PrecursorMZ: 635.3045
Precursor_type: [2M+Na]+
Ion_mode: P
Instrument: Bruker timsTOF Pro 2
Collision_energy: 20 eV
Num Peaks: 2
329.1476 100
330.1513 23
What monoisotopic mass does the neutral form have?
306.1580
Which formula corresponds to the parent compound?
C16H22N2O4
